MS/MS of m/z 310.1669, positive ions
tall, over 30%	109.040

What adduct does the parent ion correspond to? [M+H]+. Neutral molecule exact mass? 309.1590. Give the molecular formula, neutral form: C17H19N5O. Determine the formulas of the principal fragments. 109.040 C5H5N2O+. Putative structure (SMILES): Cn1ccc(C(=O)N2CCC(Nc3ccccc3C#N)CC2)n1. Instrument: Bruker timsTOF Pro 2. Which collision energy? 40 eV. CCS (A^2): 171.9.
